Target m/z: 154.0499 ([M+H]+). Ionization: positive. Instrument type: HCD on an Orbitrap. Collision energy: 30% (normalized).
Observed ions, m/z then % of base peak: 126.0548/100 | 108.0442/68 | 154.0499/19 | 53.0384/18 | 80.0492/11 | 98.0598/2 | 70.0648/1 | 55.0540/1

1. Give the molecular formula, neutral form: C7H7NO3
2. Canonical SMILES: c1c(C)cc(=O)[nH]c1C(=O)O
